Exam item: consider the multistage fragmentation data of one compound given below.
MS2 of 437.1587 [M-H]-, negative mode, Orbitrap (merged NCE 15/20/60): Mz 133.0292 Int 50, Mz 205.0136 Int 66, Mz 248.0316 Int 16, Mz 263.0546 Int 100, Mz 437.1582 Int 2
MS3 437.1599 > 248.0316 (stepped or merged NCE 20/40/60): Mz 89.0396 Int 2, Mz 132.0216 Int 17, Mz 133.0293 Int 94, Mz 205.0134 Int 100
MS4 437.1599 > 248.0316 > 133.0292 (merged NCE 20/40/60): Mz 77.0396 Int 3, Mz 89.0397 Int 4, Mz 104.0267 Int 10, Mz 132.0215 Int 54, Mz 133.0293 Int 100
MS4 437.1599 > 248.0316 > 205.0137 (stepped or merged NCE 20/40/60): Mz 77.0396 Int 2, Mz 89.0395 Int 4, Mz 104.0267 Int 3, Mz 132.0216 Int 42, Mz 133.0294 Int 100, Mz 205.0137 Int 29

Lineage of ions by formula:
C25H25O7- -(C13H17O)-> C12H8O6- -(C4H3O4)-> C8H5O2-
C25H25O7- -(C13H17O)-> C12H8O6- -(C2H3O)-> C10H5O5-
1. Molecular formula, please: C25H26O7
2. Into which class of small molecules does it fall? Fatty acid esters
3. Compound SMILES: COC(=O)C1(Cc2ccc(O)c(CC=C(C)C)c2)OC(=O)C(OC)=C1c1ccc(O)cc1
4. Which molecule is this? 2-O-methylbutyrolactone I
